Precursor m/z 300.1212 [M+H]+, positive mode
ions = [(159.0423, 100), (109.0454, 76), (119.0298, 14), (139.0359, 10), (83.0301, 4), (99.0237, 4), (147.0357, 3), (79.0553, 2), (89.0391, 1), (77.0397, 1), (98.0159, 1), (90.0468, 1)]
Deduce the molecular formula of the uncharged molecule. C15H16F3NO2
Formula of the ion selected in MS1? C15H17F3NO2+
Main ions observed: 159.0423 C8H6F3+, 139.0359 C8H5F2+
SMILES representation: O=C(O)C1CC2CCC1N2Cc1cccc(C(F)(F)F)c1
Instrument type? Bruker timsTOF Pro 2
CE: 60 eV
CCS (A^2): 164.3
